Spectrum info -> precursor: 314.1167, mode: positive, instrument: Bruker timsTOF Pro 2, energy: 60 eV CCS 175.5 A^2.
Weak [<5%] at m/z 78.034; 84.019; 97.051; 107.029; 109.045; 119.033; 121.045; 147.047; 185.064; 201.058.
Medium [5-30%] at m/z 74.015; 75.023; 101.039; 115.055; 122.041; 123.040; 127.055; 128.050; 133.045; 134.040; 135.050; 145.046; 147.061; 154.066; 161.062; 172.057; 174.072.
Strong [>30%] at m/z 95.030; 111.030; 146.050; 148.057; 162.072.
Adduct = [M+H]+
Formula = C14H12FN7O
Groups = amide, benzene ring, aryl fluoride
Smiles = O=C(Nc1nnc[nH]1)c1nnn(-c2ccc(F)cc2)c1C1CC1
